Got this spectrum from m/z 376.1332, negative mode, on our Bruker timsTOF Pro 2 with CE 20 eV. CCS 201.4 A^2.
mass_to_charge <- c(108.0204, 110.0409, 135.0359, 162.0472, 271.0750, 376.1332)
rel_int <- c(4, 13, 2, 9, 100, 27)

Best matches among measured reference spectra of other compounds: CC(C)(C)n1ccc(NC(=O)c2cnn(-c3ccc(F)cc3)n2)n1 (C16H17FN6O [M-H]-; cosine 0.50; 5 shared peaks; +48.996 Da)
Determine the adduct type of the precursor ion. [M-H]-
Which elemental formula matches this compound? C19H16FN7O
Which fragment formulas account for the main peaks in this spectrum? 271.0750 C12H8FN6O-, 162.0472 C8H5FN3-, 108.0204 C4H2N3O-
Key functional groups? amide; benzene ring; pyridine; pyrazole; aryl fluoride
2D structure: O=C(Nc1ccn(CCc2ccncc2)n1)c1cnn(-c2ccc(F)cc2)n1
Library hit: 2-(4-fluorophenyl)-N-{1-[2-(pyridin-4-yl)ethyl]-1H-pyrazol-3-yl}-2H-1,2,3-triazole-4-carboxamide
